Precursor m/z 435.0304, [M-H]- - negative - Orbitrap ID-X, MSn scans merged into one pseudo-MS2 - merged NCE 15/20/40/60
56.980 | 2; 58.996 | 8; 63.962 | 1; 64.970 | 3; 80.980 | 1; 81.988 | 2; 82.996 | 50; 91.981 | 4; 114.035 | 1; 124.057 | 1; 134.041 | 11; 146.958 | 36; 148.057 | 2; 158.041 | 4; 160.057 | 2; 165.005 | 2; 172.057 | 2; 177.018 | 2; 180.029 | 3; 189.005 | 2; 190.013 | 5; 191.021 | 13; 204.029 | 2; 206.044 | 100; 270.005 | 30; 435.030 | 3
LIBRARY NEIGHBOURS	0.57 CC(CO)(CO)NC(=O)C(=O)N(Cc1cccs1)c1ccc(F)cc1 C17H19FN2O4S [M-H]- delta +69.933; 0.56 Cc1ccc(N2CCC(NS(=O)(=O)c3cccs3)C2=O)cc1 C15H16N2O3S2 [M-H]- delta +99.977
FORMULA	C19H17FN2O3S3
GROUPS	amide; aniline nitrogen; sulfonamide; thioether; benzene ring; thiophene; aryl fluoride
SMILES	c1(F)ccc(N(C)S(=O)(=O)c2ccsc2C(=O)Nc2cccc(SC)c2)cc1
